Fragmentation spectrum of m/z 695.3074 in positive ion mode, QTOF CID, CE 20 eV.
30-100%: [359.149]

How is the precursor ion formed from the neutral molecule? [2M+Na]+
Which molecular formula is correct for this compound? C19H20N4O2
Formula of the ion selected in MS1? C38H40N8NaO4+
Which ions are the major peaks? 359.149 C19H20N4NaO2+
